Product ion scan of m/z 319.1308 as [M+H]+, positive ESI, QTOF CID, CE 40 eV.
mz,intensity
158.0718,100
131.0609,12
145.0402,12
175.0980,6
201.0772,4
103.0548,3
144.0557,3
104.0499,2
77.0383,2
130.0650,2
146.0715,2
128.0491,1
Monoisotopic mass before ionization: 318.1229. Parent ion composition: C17H15N6O+. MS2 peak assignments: 201.0772 C10H9N4O+; 175.0980 C9H11N4+; 158.0718 C9H8N3+; 145.0402 C8H5N2O+; 144.0557 C8H6N3+. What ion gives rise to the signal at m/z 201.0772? C10H9N4O+. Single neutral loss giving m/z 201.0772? C7H6N2. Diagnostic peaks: 77.0383 = phenyl. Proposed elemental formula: C17H14N6O. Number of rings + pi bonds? 14. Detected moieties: amide, benzene ring, pyridine, pyrazole. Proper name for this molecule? N-{[6-(1H-pyrazol-1-yl)pyridin-3-yl]methyl}-1H-indazole-3-carboxamide. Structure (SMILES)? c1cccc2c(C(=O)NCc3ccc(-n4cccn4)nc3)n[nH]c12.
